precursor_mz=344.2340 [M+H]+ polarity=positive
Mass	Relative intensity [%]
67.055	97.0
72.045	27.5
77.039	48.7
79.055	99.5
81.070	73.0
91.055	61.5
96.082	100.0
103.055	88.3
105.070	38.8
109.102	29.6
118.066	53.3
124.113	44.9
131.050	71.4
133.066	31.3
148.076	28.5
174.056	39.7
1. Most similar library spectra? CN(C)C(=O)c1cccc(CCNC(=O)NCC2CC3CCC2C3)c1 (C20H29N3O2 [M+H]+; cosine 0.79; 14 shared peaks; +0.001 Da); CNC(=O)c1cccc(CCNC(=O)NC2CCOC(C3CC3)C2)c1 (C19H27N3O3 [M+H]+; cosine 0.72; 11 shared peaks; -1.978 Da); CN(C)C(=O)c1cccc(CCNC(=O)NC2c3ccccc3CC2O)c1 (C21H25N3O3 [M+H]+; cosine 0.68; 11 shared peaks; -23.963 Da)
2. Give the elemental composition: C20H29N3O2
3. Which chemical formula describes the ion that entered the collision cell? C20H30N3O2+
4. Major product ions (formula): 103.055 C8H7+, 96.082 C6H10N+, 81.070 C6H9+, 79.055 C6H7+, 67.055 C5H7+
5. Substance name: 2-cyclobutyl-N-{2-[3-(dimethylcarbamoyl)phenyl]ethyl}pyrrolidine-1-carboxamide
6. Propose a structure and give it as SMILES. CN(C)C(=O)c1cccc(CCNC(=O)N2CCCC2C2CCC2)c1
7. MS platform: Bruker timsTOF Pro 2
8. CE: 60 eV
9. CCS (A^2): 179.9
